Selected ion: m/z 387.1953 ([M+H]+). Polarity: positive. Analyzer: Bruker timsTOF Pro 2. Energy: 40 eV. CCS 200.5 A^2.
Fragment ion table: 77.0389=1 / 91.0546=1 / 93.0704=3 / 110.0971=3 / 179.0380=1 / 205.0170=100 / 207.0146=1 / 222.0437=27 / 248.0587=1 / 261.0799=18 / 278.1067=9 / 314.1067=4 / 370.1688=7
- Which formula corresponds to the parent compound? C21H27ClN4O
- Major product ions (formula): 370.1688 C21H25ClN3O+; 314.1067 C17H17ClN3O+; 278.1067 C14H17ClN3O+; 261.0799 C14H14ClN2O+; 222.0437 C10H9ClN3O+; 205.0170 C10H6ClN2O+; 110.0971 C7H12N+; 93.0704 C7H9+
- Suggested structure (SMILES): CC(C)(C)n1cc(C(=O)NC2CC3CCC(C2)N3)c(-c2ccccc2Cl)n1
